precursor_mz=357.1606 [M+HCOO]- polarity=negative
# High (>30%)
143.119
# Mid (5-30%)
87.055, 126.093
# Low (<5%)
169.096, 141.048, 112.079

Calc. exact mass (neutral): 312.1620. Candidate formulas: C14H24N4O2S (+1.3 ppm), C19H21FN2O (-4.5 ppm), C10H24N4O7 (-6.7 ppm), C14H21FN4O3 (+8.4 ppm); 29 CHNOPSFCl formulas within 10 ppm. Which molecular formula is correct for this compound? C14H24N4O2S. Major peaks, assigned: 143.119 C7H15N2O-; 126.093 C7H12NO-; 87.055 C3H7N2O-. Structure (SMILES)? Cc1nc(C(C)NC(=O)NC(C)C(=O)NC(C)(C)C)cs1. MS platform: Bruker timsTOF Pro 2. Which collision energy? 60 eV. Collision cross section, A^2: 188.7.
